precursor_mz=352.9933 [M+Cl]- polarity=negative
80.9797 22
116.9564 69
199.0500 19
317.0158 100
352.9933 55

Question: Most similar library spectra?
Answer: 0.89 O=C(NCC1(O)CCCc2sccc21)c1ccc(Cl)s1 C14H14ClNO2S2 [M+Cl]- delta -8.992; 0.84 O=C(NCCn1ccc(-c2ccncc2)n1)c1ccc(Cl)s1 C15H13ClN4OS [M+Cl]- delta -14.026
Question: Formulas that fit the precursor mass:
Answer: C7H9F3N4O5S (-2.1 ppm), C15H11ClN2O2S (+2.9 ppm), C8H13F2N2O5PS (-3.7 ppm), C14H13Cl2FO3 (+4.2 ppm), C12H15Cl2F3S (+4.8 ppm); 48 CHNOPSFCl formulas within 5 ppm
Question: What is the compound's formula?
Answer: C15H11ClN2O2S
Question: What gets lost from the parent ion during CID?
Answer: ClH (hydrogen chloride) to 317.0158
Question: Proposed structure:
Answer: O=C(NCc1cncc(-c2ccoc2)c1)c1ccc(Cl)s1
Question: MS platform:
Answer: Orbitrap ID-X
Question: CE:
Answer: NCE 15/20/60 merged
